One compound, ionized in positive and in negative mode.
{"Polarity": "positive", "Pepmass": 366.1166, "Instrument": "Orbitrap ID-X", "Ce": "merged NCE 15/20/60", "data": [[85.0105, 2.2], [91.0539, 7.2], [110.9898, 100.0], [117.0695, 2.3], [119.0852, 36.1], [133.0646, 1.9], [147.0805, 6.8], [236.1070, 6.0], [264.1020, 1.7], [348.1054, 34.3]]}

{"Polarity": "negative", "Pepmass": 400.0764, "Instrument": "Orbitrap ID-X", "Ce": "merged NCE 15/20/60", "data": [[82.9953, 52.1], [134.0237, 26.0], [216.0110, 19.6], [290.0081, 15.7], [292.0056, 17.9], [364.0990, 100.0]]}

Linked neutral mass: 365.1093 from 366.1166 as [M+H]+; 365.1070 from 400.0764 as [M+Cl]-
Give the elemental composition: C21H19NO3S. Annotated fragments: from the [M+Cl]- precursor, 364.0990 C21H18NO3S-, 216.0110 C11H6NO2S-, 134.0237 C7H4NO2-, 82.9953 C4H3S-. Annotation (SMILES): Cc1ccc(C(=O)COc2cccc(NC(=O)c3cccs3)c2)cc1C.
